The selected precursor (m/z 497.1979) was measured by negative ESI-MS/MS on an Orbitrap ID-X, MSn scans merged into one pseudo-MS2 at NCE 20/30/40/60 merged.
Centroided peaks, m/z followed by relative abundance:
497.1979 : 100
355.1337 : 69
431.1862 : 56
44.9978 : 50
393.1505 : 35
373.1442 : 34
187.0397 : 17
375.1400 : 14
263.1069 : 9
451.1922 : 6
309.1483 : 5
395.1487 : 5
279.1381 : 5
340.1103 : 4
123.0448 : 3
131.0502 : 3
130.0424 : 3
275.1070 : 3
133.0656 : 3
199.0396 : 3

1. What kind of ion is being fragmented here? [M+HCOO]-
2. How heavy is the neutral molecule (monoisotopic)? 452.2010
3. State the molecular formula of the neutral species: C24H30F2O6
4. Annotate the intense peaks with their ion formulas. 451.1922 C24H29F2O6-, 431.1862 C24H28FO6-, 395.1487 C23H23O6-
5. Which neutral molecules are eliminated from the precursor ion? CH2O2 (formic acid from the adduct) to 451.1922
6. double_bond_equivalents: 9
7. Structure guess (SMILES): CC1(C)OC2CC3C4CC(F)C5=CC(=O)C=CC5(C)C4(F)C(O)CC3(C)C2(C(=O)CO)O1
8. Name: Fluocinolone acetonide
